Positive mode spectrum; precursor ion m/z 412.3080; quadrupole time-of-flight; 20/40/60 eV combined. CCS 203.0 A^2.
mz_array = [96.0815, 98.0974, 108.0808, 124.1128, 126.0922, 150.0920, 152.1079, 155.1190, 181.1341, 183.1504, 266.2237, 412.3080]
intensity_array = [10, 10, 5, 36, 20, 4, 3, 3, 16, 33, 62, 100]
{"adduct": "[M+H]+", "neutral_mass": "411.2998", "candidate_formulas": "C21H38FN5O2 (-0.6 ppm), C24H37N5O (+2.2 ppm), C24H45NS2 (+3.4 ppm), C18H42ClN5O3 (+7.6 ppm); 21 CHNOPSFCl formulas within 10 ppm", "formula": "C24H37N5O", "fragments": "266.2237 C15H28N3O+, 183.1504 C10H19N2O+, 124.1128 C8H14N+", "smiles": "Cn1c(CCN2CCC(C(=O)NCCCN3CCCCC3)CC2)nc2ccccc21"}
